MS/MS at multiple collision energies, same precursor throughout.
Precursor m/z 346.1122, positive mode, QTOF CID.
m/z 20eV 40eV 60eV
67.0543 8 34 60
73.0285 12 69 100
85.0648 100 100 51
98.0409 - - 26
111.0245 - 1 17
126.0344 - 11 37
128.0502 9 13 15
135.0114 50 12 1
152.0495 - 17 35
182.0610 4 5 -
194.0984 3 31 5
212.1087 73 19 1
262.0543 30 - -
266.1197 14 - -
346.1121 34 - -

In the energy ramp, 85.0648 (C5H9O+) starts as the base peak and 73.0285 (C3H5O2+) ends as it.
So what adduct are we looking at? [M+H]+. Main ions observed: 266.1197 C14H17FNO3+; 262.0543 C10H13FNO4S+; 212.1087 C11H15FNO2+; 194.0984 C11H13FNO+; 152.0495 C11H6N+; 135.0114 C4H7O3S+; 128.0502 C6H7FNO+; 126.0344 C6H5FNO+. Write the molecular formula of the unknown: C15H20FNO5S. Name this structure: N-{5-fluoro-2-[(oxolan-2-yl)methoxy]phenyl}-3-methanesulfonylpropanamide. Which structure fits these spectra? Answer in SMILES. S(C)(=O)(=O)CCC(=O)Nc1cc(F)ccc1OCC1CCCO1.
